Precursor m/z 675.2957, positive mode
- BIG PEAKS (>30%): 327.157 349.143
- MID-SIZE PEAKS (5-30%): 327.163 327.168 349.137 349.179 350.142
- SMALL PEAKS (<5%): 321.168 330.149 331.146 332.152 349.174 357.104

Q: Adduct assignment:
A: [2M+Na]+
Q: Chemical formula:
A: C13H22N6O2S
Q: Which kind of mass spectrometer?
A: Bruker timsTOF Pro 2
Q: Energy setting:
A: 20 eV
Q: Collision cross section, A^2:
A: 261.3
